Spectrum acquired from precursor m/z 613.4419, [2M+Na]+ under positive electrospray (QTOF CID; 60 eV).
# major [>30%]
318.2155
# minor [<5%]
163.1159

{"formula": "C16H29N3O2", "fragments": "318.2155 C16H29N3NaO2+", "rdbe": "4"}
